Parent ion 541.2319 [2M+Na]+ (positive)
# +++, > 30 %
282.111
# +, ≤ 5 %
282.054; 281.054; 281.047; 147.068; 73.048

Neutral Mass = 259.1208
Formula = C15H17NO3
Fragments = 282.111 C15H17NNaO3+
Smiles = O=C(Nc1ccc2ccoc2c1)C1CCCOCC1
Instrument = Bruker timsTOF Pro 2
Collision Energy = 20/40/60 eV combined
Ccs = 218.2
